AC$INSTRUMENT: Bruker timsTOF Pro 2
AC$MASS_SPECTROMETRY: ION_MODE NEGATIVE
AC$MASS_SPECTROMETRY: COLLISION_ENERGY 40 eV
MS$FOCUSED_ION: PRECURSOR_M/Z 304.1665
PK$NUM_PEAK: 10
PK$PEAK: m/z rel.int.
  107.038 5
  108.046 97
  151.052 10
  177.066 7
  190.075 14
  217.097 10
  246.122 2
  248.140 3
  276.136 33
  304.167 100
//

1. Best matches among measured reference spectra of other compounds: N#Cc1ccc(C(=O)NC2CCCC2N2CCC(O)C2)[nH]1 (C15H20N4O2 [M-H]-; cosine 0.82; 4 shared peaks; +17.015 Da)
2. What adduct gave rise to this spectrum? [M-H]-
3. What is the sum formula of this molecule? C16H23N3O3
4. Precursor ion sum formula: C16H22N3O3-
5. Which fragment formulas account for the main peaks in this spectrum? 276.136 C14H18N3O3-, 217.097 C12H13N2O2-, 190.075 C10H10N2O2-, 151.052 C7H7N2O2-, 108.046 C6H6NO-
6. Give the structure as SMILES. Cc1cc(=O)c(C(=O)NC2CCCC2N2CCC(O)C2)c[nH]1
